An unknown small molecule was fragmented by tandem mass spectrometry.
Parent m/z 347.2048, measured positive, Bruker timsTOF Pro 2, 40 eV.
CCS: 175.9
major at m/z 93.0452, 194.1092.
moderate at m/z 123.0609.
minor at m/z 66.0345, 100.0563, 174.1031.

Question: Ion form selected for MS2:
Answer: [M+H]+
Question: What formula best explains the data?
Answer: C19H24F2N4
Question: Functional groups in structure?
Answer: tertiary amine, benzene ring, pyrrolidine, pyrimidine, aryl fluoride
Question: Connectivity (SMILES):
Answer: Cc1ccc(F)c(CN(C)CC2CC(F)CN2Cc2cncnc2)c1
